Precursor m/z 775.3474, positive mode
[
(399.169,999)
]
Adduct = [2M+Na]+
Neutral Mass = 376.1787
Formula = C23H24N2O3
Instrument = Bruker timsTOF Pro 2
Collision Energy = stepped 20/40/60 eV
Ccs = 273.1
